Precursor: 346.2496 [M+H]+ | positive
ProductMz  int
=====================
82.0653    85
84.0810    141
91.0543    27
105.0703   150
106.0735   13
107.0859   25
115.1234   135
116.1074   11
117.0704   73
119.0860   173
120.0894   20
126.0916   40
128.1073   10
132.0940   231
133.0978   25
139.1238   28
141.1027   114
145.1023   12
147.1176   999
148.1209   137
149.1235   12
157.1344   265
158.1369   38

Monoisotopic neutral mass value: 345.2416. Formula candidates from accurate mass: C20H31N3O2 (+2.0 ppm), C19H36ClNO2 (-3.3 ppm), C13H28FN9O (+6.5 ppm), C15H29F2N7 (-8.5 ppm), C18H30F3N3 (+9.1 ppm); 15 CHNOPSFCl formulas within 10 ppm. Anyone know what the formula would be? C20H31N3O2. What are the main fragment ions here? 157.1344 C8H17N2O+, 147.1176 C11H15+, 132.0940 C10H12+, 119.0860 C9H11+, 84.0810 C5H10N+. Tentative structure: CC(=O)N1CCC(CN(C)C(=O)NCc2ccc(C(C)(C)C)cc2)C1. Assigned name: 3-[(1-acetylpyrrolidin-3-yl)methyl]-1-[(4-tert-butylphenyl)methyl]-3-methylurea. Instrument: Bruker timsTOF Pro 2. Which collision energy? 40 eV. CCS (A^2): 187.6.
